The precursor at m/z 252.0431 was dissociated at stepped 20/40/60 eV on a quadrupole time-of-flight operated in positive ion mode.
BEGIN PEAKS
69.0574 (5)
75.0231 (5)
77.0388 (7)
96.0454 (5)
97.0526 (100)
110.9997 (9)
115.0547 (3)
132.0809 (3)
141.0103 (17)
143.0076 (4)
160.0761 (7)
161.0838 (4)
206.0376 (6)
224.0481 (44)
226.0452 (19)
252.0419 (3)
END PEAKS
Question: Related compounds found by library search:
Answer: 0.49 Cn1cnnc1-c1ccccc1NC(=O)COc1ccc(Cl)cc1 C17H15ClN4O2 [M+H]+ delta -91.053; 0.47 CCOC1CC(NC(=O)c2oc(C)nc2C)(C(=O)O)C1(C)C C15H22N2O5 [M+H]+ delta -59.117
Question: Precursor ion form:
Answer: [M+H-H2O]+
Question: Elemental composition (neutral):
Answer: C12H12ClNO4
Question: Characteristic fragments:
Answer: 77.0388 = phenyl
Question: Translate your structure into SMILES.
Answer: C1CC1(NC(=O)COc1ccccc1Cl)C(=O)O
